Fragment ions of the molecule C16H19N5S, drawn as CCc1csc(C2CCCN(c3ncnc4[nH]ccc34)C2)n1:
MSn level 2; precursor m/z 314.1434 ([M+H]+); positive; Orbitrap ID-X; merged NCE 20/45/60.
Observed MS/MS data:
118.0401	3
126.0372	6
132.0808	3
135.0665	8
147.0665	7
151.0450	6
154.0683	2
161.0822	3
164.0529	13
165.0608	32
166.0684	3
173.0823	4
178.0687	3
180.0842	100
201.1134	27
314.1432	51
